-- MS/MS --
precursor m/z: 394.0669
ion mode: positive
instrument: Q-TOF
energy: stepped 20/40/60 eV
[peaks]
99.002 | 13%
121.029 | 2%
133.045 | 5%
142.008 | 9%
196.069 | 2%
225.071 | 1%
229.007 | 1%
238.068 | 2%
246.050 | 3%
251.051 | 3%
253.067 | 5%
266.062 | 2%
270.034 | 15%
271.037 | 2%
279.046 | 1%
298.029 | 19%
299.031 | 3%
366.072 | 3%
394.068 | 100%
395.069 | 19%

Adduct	[M+H]+
Candidate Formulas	C10H21FN3O6PS2 (+0.7 ppm), C14H14F3N3O5S (-2.6 ppm), C20H12FN3O3S (+3.3 ppm), C16H16F4NO2PS (+5.3 ppm); 187 CHNOPSFCl formulas within 10 ppm
Formula	C20H12FN3O3S
Precursor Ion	C20H13FN3O3S+
Smiles	Cc1nnc(N2C(=O)c3oc4ccccc4c(=O)c3C2c2ccc(F)cc2)s1
Name	1-(4-fluorophenyl)-2-(5-methyl-1,3,4-thiadiazol-2-yl)-1H,2H,3H,9H-chromeno[2,3-c]pyrrole-3,9-dione
